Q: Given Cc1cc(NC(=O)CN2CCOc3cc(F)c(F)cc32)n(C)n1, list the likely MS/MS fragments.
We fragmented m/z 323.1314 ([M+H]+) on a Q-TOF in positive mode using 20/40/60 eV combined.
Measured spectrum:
#ProductMz	height %	label
323.132	42	C15H17F2N4O2+
184.058	100	C9H8F2NO+
156.027	19	C7H4F2NO+
129.016	8	C6H3F2O+
124.088	3
112.088	5	C5H10N3+
101.020	4	C5H3F2+
CCS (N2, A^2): 173.5
